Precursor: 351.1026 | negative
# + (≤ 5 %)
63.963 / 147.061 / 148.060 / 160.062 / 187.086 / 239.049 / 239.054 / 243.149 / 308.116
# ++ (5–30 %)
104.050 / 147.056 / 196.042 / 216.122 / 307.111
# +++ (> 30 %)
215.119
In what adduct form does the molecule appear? [M-H]-
Molecule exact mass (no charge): 352.1093
Formulas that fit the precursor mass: C16H20N2O5S (+1.7 ppm), C10H23Cl2FN4O4 (+5.2 ppm), C20H12N6O (+7.4 ppm); 105 CHNOPSFCl formulas within 10 ppm
Deduce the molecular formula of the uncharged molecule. C16H20N2O5S
Determine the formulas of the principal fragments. 307.111 C15H19N2O3S-, 243.149 C15H19N2O-, 215.119 C13H15N2O-, 147.056 C8H7N2O-, 104.050 C7H6N-, 63.963 O2S-
Can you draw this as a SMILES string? CC1(C(=O)O)CCN(C(=O)c2ccc(N3CCCS3(=O)=O)cc2)C1
Instrument: Bruker timsTOF Pro 2
Which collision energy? 40 eV
CCS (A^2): 192.7
